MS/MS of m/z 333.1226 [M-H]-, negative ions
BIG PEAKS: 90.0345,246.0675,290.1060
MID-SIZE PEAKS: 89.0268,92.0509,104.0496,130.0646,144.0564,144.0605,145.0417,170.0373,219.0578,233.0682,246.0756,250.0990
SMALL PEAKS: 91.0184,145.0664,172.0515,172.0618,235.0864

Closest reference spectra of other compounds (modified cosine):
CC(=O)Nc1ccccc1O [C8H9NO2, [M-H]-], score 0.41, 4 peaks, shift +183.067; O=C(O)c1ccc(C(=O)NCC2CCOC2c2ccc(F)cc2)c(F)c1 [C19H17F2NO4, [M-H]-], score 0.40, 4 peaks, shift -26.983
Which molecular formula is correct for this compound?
C16H14N8O
Q: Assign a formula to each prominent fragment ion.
250.0990 C15H12N3O-, 246.0675 C15H8N3O-, 104.0496 C7H6N-, 90.0345 C6H4N-, 89.0268 C6H3N-
Which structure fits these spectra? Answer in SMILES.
N(C(=O)c1ccc2c(c1)nnn2C)c1ccc(Cc2nnn[nH]2)cc1
Instrument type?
Bruker timsTOF Pro 2
Energy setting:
40 eV
CCS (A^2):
171.5
